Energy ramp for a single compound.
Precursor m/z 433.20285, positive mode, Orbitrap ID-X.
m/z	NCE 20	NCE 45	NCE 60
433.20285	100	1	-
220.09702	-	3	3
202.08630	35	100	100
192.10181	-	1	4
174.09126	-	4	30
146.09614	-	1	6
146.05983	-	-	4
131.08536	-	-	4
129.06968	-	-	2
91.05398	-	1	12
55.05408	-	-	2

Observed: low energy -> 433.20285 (C25H26FN4O2+) base peak; high energy -> 202.08630 (C12H12NO2+) base peak.
adduct	[M+H]+
fragments	202.08630 C12H12NO2+; 174.09126 C11H12NO+; 91.05398 C7H7+
formula	C25H25FN4O2
smiles	N1(C(=O)c2ccc(C)c(N3CCCC3=O)c2)CCCn2nc(-c3ccc(F)cc3)cc2C1
